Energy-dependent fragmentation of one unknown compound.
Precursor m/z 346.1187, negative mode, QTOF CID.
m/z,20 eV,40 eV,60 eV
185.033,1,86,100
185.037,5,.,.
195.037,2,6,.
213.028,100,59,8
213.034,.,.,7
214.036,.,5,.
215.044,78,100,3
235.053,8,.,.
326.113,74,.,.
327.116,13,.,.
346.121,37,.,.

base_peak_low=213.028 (C9H4F3N2O-); base_peak_high=185.033 (C8H4F3N2-)
adduct	[M-H]-
formula	C15H17F4N3O2
smiles	NC(=O)C1CCCN(C(=O)CNc2cc(C(F)(F)F)ccc2F)C1
